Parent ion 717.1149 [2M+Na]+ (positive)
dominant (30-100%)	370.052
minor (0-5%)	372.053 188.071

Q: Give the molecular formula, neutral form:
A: C17H14FNO4S
Q: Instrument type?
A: Bruker timsTOF Pro 2
Q: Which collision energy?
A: 40 eV
Q: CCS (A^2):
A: 247.9
